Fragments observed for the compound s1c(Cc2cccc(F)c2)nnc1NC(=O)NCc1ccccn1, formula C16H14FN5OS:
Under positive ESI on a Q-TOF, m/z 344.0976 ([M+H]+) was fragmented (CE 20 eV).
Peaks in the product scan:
strong (>30%): 109.077 135.056 210.051 236.030
medium (5-30%): 92.050
weak (<5%): 222.130 344.097
